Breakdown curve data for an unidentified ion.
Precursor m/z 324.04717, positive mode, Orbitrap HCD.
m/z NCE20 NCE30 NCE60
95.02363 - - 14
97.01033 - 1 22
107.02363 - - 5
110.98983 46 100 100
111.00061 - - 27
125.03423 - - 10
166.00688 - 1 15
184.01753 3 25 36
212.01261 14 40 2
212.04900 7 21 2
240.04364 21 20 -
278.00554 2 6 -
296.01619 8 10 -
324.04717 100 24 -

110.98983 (C5H3OS+) becomes the base peak at high energy, while 324.04717 (C13H14N3O3S2+) holds that role at low energy.
{"adduct": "[M+H]+", "formula": "C13H13N3O3S2", "smiles": "CCOC(=O)c1cnc(SCC(=O)c2cccs2)nc1N"}
